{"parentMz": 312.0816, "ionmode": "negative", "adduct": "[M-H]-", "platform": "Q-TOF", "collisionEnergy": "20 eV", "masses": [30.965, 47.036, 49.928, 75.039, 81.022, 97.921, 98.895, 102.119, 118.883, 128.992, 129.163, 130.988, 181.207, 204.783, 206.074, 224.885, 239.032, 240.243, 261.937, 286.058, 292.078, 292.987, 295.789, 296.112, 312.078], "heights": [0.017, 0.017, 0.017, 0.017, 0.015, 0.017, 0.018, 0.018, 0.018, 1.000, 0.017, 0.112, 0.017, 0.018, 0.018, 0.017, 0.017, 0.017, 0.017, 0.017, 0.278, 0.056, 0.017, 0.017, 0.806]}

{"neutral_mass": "313.0881", "formula": "C15H17ClFNO3", "groups": "carboxylic acid, amide, benzene ring, piperidine, aryl fluoride, aryl chloride", "smiles": "O=C(O)CCC1CCCCN1C(=O)c1cc(Cl)ccc1F"}
